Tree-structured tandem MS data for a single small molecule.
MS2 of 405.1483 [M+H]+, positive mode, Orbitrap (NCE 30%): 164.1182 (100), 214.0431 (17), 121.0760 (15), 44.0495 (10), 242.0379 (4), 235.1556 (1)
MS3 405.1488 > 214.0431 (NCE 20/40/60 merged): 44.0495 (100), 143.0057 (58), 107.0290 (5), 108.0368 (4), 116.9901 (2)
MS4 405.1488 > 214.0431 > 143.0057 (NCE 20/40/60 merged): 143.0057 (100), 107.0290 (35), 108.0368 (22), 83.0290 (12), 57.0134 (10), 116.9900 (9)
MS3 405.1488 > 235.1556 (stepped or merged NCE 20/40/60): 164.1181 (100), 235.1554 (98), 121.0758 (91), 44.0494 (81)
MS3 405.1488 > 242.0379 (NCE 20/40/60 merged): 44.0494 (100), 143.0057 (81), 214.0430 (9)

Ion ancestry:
C20H23ClFN4O2+ -(C10H13N3O)-> C10H10ClFNO+ -(C3H5NO)-> C7H5ClF+
C20H23ClFN4O2+ -(C8H4ClFO)-> C12H19N4O+
C20H23ClFN4O2+ -(C9H13N3)-> C11H10ClFNO2+
{"formula": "C20H22ClFN4O2", "smiles": "C(=O)(C(C)NC(=O)Cc1c(F)cccc1Cl)N1CCN(c2ccccn2)CC1", "name": "2-(2-CHLORO-6-FLUOROPHENYL)-N-{1-OXO-1-[4-(PYRIDIN-2-YL)PIPERAZIN-1-YL]PROPAN-2-YL}ACETAMIDE"}
